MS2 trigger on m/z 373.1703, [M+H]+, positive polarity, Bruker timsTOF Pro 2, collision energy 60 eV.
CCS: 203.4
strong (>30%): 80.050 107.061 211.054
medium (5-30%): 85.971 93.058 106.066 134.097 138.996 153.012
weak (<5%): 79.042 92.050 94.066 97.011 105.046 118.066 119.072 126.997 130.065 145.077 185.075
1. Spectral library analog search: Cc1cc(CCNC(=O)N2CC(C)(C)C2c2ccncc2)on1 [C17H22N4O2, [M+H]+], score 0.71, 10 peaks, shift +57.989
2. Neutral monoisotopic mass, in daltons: 372.1620
3. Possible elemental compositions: C27H20N2 (+1.0 ppm), C19H24N4O2S (+2.8 ppm), C11H20F4N8O2 (-4.1 ppm), C11H28N6O4S2 (+4.5 ppm), C12H29N4O5PS (+9.1 ppm); 81 CHNOPSFCl formulas within 10 ppm
4. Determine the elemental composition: C19H24N4O2S
5. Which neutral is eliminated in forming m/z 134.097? C10H13N3O2S
6. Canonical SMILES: CC1(C)CN(C(=O)Nc2ncc(C3CCOCC3)s2)C1c1ccncc1
7. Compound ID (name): 3,3-dimethyl-N-[5-(oxan-4-yl)-1,3-thiazol-2-yl]-2-(pyridin-4-yl)azetidine-1-carboxamide
